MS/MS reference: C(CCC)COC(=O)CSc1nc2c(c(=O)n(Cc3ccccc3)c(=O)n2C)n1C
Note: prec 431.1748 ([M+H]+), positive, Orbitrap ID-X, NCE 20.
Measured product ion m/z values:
431.175:999[C21H27N4O4S+] 361.096:732[C16H17N4O4S+] 343.086:148[C16H15N4O3S+] 301.075:99[C14H13N4O2S+] 283.050:28[C10H11N4O4S+] 91.054:32[C7H7+]
